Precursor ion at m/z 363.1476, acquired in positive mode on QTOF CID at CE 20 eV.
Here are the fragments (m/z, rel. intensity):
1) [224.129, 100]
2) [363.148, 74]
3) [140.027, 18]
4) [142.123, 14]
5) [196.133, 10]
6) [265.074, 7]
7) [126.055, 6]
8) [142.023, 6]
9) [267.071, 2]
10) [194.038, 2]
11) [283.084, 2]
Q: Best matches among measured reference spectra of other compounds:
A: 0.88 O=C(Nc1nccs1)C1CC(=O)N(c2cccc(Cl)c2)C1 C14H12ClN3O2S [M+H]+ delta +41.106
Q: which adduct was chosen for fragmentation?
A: [M+H]+
Q: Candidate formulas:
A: C19H23ClN2O3 (+1.7 ppm), C16H30Cl2F2S (-2.8 ppm), C17H28ClO4P (-2.9 ppm); 96 CHNOPSFCl formulas within 10 ppm
Q: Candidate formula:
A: C19H23ClN2O3
Q: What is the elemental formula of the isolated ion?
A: C19H24ClN2O3+
Q: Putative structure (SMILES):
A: O=C1CC(C(=O)N2CCOC3CCCCC32)CN1c1ccc(Cl)cc1
